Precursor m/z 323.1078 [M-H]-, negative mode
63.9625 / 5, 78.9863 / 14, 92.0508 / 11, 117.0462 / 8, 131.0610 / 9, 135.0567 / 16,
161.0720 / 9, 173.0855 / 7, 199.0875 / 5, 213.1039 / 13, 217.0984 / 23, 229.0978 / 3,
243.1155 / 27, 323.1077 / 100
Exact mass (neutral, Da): 324.1144. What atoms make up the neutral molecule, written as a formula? C15H20N2O4S. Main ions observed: 243.1155 C14H15N2O2-, 217.0984 C12H13N2O2-, 135.0567 C7H7N2O-. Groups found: amide, sulfone, benzene ring. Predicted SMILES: C(CS(C)(=O)=O)NC(=O)c1ccc(NC(=O)C2CC2C)cc1. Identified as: N-(2-methanesulfonylethyl)-4-(2-methylcyclopropaneamido)benzamide. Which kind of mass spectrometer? Bruker timsTOF Pro 2. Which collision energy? stepped 20/40/60 eV. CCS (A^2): 186.3.
